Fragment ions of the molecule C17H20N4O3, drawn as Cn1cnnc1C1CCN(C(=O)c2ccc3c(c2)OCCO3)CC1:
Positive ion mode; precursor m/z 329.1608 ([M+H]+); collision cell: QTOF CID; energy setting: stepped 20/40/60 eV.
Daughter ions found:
mz,intensity,formula
79.054,25,C6H7+
107.013,193,C6H3O2+
135.045,184,C8H7O2+
163.039,999,C9H7O3+
329.162,247,C17H21N4O3+
